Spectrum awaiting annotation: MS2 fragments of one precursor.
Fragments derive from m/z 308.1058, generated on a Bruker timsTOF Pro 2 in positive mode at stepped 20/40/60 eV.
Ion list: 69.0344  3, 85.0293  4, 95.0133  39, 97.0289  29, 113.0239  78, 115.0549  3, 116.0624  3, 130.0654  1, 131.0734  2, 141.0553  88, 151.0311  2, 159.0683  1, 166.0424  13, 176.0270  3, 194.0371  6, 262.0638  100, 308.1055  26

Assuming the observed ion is [M+H]+, M is 308.1058 - 1.0073 = 307.0985 Da.
Formula: C16H18ClNO3, +3.3 ppm, RDBE 8 (one of 48 candidates at 10 ppm).
Product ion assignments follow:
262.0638 C14H13ClNO2+, loss of ethanol (C2H6O)
194.0371 C10H9ClNO+, loss of C6H10O2
166.0424 C9H9ClN+, loss of C7H10O3
141.0553 C7H9O3+, loss of C9H10ClN
116.0624 C9H8+, loss of C7H11ClNO3
113.0239 C5H5O3+, loss of C11H14ClN
97.0289 C5H5O2+, loss of C11H14ClNO
95.0133 C5H3O2+, loss of C11H16ClNO
85.0293 C4H5O2+, loss of C12H14ClNO
Fragments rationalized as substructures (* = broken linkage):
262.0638 *C(=O)C1(C(=O)N2CCc3c(Cl)cccc3C2)CC1
194.0371 *C(=O)N1CCc2c(Cl)cccc2C1
166.0424 *N1CCc2c(Cl)cccc2C1
141.0553 *C(=O)C1(C(=O)OCC)CC1
All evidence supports C16H18ClNO3 with the connectivity CCOC(=O)C1(C(=O)N2CCc3c(Cl)cccc3C2)CC1.
